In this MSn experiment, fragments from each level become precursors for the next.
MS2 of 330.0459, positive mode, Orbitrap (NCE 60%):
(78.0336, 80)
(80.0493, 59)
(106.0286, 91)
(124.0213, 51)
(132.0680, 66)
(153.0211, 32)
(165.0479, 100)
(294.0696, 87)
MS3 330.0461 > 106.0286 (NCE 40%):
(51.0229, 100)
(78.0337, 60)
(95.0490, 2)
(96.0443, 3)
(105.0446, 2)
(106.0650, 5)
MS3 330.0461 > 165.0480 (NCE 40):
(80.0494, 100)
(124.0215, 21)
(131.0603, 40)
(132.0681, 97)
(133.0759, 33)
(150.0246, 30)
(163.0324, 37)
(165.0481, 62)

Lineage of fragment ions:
C16H13ClN3OS+ -(C10H9ClN2S)-> C6H4NO+
1. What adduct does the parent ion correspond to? [M+H]+
2. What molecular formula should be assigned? C16H12ClN3OS
3. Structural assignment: Cc1nc(Nc2ccc(Cl)cc2)sc1C(=O)c1ccncc1
